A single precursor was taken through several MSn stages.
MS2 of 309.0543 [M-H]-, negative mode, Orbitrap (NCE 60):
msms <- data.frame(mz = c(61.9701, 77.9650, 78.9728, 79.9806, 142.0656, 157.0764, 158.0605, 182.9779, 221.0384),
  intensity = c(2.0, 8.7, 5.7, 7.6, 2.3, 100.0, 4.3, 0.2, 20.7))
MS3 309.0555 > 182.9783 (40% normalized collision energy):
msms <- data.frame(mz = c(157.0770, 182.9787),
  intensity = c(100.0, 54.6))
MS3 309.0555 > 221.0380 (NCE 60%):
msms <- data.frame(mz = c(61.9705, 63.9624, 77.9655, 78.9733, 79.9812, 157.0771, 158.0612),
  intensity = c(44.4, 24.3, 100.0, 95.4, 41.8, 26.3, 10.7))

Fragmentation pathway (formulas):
C13H13N2O5S- -(C3H4O3)-> C10H9N2O2S-
- What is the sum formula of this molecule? C13H14N2O5S
- Elucidated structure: Cc1ccc(S(=O)(=O)NCC(O)C(=O)O)c2cccnc12
- Putative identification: (2S)-2-hydroxy-3-(8-methylquinoline-5-sulfonamido)propanoic acid
